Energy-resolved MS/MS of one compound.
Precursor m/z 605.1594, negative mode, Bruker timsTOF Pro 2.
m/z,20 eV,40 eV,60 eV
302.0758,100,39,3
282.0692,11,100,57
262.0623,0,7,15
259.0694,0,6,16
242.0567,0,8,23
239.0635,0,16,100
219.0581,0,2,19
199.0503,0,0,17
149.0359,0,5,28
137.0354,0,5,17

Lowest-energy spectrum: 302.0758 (C12H11F3N3O3-) on top. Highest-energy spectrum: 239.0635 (C11H9F2N2O2-) on top.
1. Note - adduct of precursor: [2M-H]-
2. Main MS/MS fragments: 302.0758 C12H11F3N3O3-; 282.0692 C12H10F2N3O3-; 239.0635 C11H9F2N2O2-; 219.0581 C11H8FN2O2-; 149.0359 C7H5N2O2-; 137.0354 C6H5N2O2-
3. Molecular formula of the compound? C12H12F3N3O3
4. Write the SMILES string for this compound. c1nc(O)ccc1C(=O)N1CC(C(N)=O)C(C(F)(F)F)C1
